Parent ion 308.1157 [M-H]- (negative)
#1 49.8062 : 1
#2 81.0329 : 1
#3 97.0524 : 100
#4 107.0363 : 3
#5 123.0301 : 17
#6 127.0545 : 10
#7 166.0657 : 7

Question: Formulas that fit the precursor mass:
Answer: C16H15N5O2 (+1.3 ppm), C11H15F4N5O (+5.5 ppm), C8H20ClN9S (-6.8 ppm), C13H25ClNO3P (-10.0 ppm); 32 CHNOPSFCl formulas within 10 ppm
Question: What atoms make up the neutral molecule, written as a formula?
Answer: C16H15N5O2
Question: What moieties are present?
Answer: amide; benzene ring
Question: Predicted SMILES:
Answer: Cc1nc(NC(=O)CNC(=O)c2ccc3ccccc3c2)n[nH]1
Question: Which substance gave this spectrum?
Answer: N-(5-methyl-1H-1,2,4-triazol-3-yl)-2-[(naphthalen-2-yl)formamido]acetamide
Question: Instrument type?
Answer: Bruker timsTOF Pro 2
Question: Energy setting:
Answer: 60 eV
Question: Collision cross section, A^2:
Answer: 178.4
